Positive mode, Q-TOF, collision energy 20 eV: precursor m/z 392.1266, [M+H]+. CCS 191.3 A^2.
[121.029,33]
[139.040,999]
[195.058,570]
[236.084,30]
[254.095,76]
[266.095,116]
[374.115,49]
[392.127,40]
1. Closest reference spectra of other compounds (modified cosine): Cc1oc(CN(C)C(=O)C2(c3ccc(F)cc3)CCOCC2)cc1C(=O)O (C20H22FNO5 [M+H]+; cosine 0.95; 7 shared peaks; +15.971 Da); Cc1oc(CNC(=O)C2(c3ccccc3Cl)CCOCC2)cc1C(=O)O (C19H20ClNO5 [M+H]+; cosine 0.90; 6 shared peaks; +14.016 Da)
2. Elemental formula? C20H22ClNO5
3. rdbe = 10
4. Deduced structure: Cc1oc(CN(C)C(=O)C2(c3ccc(Cl)cc3)CCOCC2)cc1C(=O)O
